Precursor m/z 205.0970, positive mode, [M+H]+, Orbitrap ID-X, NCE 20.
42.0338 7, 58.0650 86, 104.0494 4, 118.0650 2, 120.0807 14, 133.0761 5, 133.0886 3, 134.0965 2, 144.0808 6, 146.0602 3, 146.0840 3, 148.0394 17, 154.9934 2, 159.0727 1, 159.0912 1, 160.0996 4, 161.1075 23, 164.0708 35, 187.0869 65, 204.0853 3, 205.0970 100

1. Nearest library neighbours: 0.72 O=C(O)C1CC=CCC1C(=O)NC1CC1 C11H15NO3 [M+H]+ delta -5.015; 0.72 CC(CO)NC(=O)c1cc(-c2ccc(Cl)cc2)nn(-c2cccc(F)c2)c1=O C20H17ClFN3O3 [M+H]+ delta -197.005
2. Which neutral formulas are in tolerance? C11H12N2O2 (-0.8 ppm), C6H13ClN6 (+3.4 ppm)
3. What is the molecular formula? C11H12N2O2
4. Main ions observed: 187.0869 C11H11N2O+, 164.0708 C9H10NO2+, 161.1075 C10H13N2+, 148.0394 C8H6NO2+, 58.0650 C3H8N+
5. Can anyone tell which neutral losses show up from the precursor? H2O (water) to 187.0869; C2H3N (acetonitrile) to 164.0708; CO2 (carbon dioxide) to 161.1075
6. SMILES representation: c1(N2CCC(C)=N2)ccc(C(=O)O)cc1
